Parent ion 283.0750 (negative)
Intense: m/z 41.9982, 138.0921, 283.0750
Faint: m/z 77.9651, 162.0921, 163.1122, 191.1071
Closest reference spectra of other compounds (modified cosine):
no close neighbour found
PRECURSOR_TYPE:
[M-H]-
Which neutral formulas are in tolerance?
C10H18F2N2OS2 (-2.1 ppm), C14H17ClO4 (+2.6 ppm), C12H16N2O4S (-2.8 ppm), C12H13F5O2 (-4.6 ppm); 20 CHNOPSFCl formulas within 5 ppm
Anyone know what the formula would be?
C12H16N2O4S
What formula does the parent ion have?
C12H15N2O4S-
Tentative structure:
O=C(NS(=O)(=O)Cc1ccon1)C1CC2CCC1C2
Which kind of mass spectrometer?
Orbitrap ID-X
Which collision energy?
NCE 20/45/60 merged
